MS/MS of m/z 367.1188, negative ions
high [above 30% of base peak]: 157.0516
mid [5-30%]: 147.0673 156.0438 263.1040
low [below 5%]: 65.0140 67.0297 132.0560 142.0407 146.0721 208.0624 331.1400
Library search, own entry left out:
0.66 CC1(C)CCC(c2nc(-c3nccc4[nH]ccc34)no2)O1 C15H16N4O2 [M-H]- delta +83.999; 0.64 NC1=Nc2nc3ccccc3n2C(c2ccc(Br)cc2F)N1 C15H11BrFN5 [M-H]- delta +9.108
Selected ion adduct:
[M+Cl]-
Monoisotopic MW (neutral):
332.1498
Which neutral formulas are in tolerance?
C17H16N8 (-1.2 ppm), C8H22ClFN8O3 (+2.0 ppm), C14H25FN4S2 (-3.2 ppm); 24 CHNOPSFCl formulas within 5 ppm
Formula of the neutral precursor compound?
C17H16N8
What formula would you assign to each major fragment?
208.0624 C11H6N5-, 157.0516 C8H5N4-, 156.0438 C8H4N4-, 67.0297 C3H3N2-, 65.0140 C3HN2-
Functional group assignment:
aniline nitrogen, benzene ring, imidazole, pyrazole, pyrimidine
What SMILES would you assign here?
c1cc(Nc2cc(C3CC3)[nH]n2)nc(Nc2ccc3nc[nH]c3c2)n1
MS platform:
Orbitrap ID-X
Energy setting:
60% (normalized)
